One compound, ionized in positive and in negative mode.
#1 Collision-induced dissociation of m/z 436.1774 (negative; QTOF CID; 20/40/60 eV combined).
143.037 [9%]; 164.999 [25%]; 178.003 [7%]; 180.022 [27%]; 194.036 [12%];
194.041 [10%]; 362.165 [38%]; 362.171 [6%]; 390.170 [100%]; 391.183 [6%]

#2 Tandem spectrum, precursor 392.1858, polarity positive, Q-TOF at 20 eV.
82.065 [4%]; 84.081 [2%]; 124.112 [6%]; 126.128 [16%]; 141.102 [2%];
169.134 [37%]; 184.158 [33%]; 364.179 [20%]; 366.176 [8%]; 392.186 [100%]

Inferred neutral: 391.1792 from 436.1774 as [M+HCOO]-; 391.1785 from 392.1858 as [M+H]+
{"formula": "C19H26ClN5O2", "fragments": "from the [M+HCOO]- precursor, 390.170 C19H25ClN5O2-, 194.036 C11H4N3O-", "smiles": "COc1ccc(Cl)c(-c2cn(CC(=O)NC3CCN(C(C)C)CC3)nn2)c1"}
